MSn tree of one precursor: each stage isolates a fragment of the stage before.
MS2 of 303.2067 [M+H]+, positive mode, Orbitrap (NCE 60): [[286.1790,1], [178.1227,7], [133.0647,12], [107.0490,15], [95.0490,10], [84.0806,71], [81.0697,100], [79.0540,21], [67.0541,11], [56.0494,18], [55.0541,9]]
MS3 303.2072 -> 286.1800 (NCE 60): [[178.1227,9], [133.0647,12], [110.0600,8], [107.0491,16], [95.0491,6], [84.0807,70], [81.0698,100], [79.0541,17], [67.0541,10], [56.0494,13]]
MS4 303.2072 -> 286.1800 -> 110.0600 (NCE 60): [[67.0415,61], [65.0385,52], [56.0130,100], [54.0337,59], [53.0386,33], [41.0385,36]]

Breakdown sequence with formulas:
C18H27N2O2+ -(H3N)-> C18H24NO2+ -(C12H16O)-> C6H8NO+
Formula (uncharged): C18H26N2O2
Resolved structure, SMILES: NC1CCC(C(=O)N2CCC(Oc3ccccc3)CC2)CC1
